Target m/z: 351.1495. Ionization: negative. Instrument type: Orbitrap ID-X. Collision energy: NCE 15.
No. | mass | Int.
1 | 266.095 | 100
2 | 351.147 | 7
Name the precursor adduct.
[M-H]-
Exact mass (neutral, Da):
352.1569
Formula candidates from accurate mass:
C14H26F2N4S2 (+0.2 ppm), C16H24N4O3S (-0.4 ppm), C15H26ClFN2O4 (+0.7 ppm), C14H18F2N8O (-1.1 ppm), C16H22ClFN6 (-3.1 ppm); 25 CHNOPSFCl formulas within 5 ppm
Which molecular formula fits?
C16H24N4O3S
Candidate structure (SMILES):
CC(C)NC(=O)NS(=O)(=O)c1cnccc1NC1CC2CCC1C2
